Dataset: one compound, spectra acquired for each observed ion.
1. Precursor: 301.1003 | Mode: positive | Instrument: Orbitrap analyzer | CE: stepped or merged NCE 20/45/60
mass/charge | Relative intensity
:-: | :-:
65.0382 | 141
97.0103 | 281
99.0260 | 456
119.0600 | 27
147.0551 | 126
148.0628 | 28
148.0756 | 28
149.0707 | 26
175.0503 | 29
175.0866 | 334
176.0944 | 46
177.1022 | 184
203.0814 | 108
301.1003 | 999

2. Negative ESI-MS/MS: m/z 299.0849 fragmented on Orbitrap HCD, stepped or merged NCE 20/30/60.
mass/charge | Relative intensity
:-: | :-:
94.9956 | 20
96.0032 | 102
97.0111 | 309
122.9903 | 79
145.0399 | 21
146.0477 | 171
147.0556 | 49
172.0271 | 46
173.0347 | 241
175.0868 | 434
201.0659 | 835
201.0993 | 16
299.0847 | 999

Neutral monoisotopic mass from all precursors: 300.0930 from 301.1003 as [M+H]+; 300.0922 from 299.0849 as [M-H]-.
What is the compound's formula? C16H16N2O2S. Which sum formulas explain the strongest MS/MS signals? from the [M-H]- precursor, 201.0659 C11H9N2O2-; 175.0868 C10H11N2O-; 173.0347 C9H5N2O2-; 146.0477 C8H6N2O-; 97.0111 C5H5S-. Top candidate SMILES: CCN1C(=O)Cc2cc(NC(=O)Cc3cccs3)ccc21.
